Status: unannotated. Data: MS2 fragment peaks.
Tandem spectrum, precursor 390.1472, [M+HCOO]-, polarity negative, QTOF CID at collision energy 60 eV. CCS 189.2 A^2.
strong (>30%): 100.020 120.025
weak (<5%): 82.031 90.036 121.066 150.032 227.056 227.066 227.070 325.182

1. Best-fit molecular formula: C18H20FN3O3
2. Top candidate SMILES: N#Cc1cc(C(=O)N2CCC(C3OCCC3C(N)=O)CC2)ccc1F
